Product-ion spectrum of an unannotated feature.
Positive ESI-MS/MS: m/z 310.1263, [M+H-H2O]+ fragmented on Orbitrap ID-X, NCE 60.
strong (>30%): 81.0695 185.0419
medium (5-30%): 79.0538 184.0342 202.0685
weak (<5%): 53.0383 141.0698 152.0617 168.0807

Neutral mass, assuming [M+H-H2O]+: 310.1263 + 17.0033 = 327.1296 Da.
Tolerance 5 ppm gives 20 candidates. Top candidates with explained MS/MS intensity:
C10H23FN5O2PS +0.5 ppm, 100%
C19H21NO2S +0.9 ppm, 100%
C11H17N7O5 +1.4 ppm, 97%
C9H19F2N7O2S +2.1 ppm, 100%
C16H22FNO3S -2.6 ppm, 100%
Equally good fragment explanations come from C19H21NO2S and C9H19F2N7O2S. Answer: C19H21NO2S, with +0.9 ppm error and RDBE 10.
Interpreting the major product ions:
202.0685 C12H12NS+, loss of C7H8O
185.0419 C12H9S+, loss of C7H11NO
184.0342 C12H8S+, loss of C7H12NO
81.0695 C6H9+, loss of C13H11NOS
79.0538 C6H7+, loss of C13H13NOS
53.0383 C4H5+, loss of C15H15NOS
Interpreted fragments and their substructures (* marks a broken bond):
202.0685 *NCC(*)c1ccc(-c2cccs2)cc1
185.0419 *CC(*)c1ccc(-c2cccs2)cc1
184.0342 *CC(*)c1ccc(-c2cccs2)cc1
81.0695 *C1CC=CCC1
Confirmed: O=C(NCC(O)c1ccc(-c2cccs2)cc1)C1CC=CCC1 (C19H21NO2S).
